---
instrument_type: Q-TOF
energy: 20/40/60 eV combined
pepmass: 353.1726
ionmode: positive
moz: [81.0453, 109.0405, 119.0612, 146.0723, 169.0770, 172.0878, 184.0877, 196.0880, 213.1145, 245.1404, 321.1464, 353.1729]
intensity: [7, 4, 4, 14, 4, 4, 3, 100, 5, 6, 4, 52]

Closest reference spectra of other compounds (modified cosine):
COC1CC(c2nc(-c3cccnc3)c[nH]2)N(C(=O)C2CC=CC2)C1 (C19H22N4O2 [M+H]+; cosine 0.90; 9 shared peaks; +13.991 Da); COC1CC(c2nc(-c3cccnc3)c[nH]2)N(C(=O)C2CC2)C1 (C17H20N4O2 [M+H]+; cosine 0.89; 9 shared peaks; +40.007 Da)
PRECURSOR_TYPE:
[M+H]+
Which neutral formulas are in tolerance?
C18H20N6O2 (+1.6 ppm), C15H26F6S (-1.8 ppm), C16H25N4O3P (-3.1 ppm), C16H30FO3PS (+4.5 ppm); 59 CHNOPSFCl formulas within 10 ppm
From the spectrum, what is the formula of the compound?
C18H20N6O2
Assign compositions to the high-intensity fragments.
196.0880 C12H10N3+; 146.0723 C8H8N3+; 81.0453 C4H5N2+
Report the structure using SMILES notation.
COC1CC(c2nc(-c3cccnc3)c[nH]2)N(C(=O)Cc2ccn[nH]2)C1
What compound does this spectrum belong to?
1-[(2S,4R)-4-methoxy-2-[4-(pyridin-3-yl)-1H-imidazol-2-yl]pyrrolidin-1-yl]-2-(1H-pyrazol-5-yl)ethan-1-one
